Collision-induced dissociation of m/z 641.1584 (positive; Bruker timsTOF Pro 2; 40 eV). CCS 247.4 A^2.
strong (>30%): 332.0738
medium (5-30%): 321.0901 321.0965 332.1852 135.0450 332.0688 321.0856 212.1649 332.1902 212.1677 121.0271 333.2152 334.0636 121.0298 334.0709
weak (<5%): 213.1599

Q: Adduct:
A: [2M+Na]+
Q: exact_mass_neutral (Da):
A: 309.0835
Q: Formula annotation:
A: C15H16FNO3S
Q: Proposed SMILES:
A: COc1ccc(F)cc1S(=O)(=O)Nc1cc(C)cc(C)c1
